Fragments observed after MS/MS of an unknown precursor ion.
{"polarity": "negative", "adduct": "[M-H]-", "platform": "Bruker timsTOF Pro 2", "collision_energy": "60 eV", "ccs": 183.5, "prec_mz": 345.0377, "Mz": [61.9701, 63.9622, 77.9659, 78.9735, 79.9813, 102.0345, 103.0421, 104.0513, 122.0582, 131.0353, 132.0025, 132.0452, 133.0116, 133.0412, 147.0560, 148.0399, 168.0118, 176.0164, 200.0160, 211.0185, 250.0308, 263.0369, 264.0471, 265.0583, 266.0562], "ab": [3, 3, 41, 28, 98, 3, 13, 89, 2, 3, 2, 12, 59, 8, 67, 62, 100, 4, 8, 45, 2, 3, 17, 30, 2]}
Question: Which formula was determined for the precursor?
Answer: C16H13N2O3S2-
Question: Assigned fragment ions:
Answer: 211.0185 C8H7N2O3S-; 168.0118 C7H6NO2S-; 133.0116 C8H5S-; 104.0513 C7H6N-; 79.9813 H2NO2S-
Question: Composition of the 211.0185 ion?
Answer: C8H7N2O3S-
Question: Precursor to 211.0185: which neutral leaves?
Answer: C8H6S
Question: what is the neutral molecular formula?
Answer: C16H14N2O3S2
Question: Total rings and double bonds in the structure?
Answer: 11
Question: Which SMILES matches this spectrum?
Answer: Cc1ccc(NC(=O)c2ccc3sccc3c2)cc1S(N)(=O)=O
